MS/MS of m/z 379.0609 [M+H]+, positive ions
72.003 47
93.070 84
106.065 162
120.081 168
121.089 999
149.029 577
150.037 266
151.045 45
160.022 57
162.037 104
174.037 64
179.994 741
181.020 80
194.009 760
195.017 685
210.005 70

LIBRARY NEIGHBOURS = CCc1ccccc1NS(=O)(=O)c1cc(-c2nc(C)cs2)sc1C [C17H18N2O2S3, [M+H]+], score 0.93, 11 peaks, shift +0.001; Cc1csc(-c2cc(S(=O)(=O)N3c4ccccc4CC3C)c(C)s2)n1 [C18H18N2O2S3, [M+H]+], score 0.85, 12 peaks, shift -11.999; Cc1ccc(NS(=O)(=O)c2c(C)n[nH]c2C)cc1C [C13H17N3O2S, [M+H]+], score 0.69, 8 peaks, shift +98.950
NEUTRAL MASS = 378.0530
FORMULA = C17H18N2O2S3
PRECURSOR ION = C17H19N2O2S3+
FRAGMENTS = 194.009 C9H8NS2+, 179.994 C8H6NS2+, 121.089 C8H11N+
SMILES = Cc1cc(C)cc(NS(=O)(=O)c2cc(-c3nc(C)cs3)sc2C)c1
INSTRUMENT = Orbitrap ID-X
COLLISION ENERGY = NCE 60
